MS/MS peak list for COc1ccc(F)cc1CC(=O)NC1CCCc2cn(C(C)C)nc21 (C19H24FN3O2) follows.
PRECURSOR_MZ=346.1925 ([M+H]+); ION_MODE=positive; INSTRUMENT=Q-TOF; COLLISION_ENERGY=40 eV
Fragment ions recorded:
SMALL: 94.0655 [C6H8N+]; 139.0561 [C8H8FO+]
LARGE: 121.0765 [C7H9N2+]; 163.1235 [C10H15N2+]
